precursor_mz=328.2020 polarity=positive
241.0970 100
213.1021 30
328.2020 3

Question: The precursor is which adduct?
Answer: [M+H]+
Question: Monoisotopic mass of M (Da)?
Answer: 327.1947
Question: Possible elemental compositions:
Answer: C19H25N3O2 (+0.1 ppm), C16H29ClF3N (+2.0 ppm), C14H28F3N3S (-2.7 ppm), C14H25F4N3O (+4.1 ppm), C17H30NO3P (-4.9 ppm); 14 CHNOPSFCl formulas within 5 ppm
Question: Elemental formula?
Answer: C19H25N3O2
Question: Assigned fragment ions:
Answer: 241.0970 C14H13N2O2+; 213.1021 C13H13N2O+
Question: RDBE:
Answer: 9
Question: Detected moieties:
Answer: amide; benzene ring
Question: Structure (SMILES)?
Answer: Cc1ccc(-c2ccc(=O)n(CC(=O)NCCC(C)C)n2)cc1C
Question: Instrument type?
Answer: Orbitrap ID-X
Question: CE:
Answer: NCE 20
